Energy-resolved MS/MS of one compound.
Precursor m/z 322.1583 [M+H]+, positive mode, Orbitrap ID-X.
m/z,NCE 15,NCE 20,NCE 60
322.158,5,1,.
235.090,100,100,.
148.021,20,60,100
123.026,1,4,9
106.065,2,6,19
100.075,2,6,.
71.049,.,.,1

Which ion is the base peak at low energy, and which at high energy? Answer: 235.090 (C12H15N2OS+) and 148.021 (C8H6NS+), respectively.
1. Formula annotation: C16H23N3O2S
2. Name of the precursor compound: N-{[4-(morpholin-4-ylmethyl)phenyl]carbamothioyl}butanamide
3. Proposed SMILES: CCCC(=O)NC(=S)Nc1ccc(CN2CCOCC2)cc1
